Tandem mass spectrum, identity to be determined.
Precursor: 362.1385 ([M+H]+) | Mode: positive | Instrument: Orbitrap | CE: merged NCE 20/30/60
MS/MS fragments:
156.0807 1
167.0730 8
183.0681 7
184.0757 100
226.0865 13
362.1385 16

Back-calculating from [M+H]+, 362.1385 - 1.0073 yields a neutral mass of 361.1312 Da.
Exam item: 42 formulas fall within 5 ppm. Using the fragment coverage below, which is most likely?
C22H19NO4 -0.5 ppm, 100%
C17H20ClN5O2 +1.9 ppm, 100%
C16H20N5O3P +2.3 ppm, 100%
Coverage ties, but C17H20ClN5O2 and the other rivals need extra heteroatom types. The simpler C22H19NO4 is right (-0.5 ppm; RDBE 14).
Interpretation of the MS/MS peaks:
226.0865 C14H12NO2+, loss of C8H8O2
184.0757 C12H10NO+, loss of C10H10O3
183.0681 C12H9NO+, loss of C10H11O3
167.0730 C12H9N+, loss of C10H11O4
Matched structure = bisacodyl, C22H19NO4, CC(=O)Oc1ccc(C(c2ccc(OC(C)=O)cc2)c2ccccn2)cc1
Classification: Benzenoids > Benzene and substituted derivatives > Diphenylmethanes
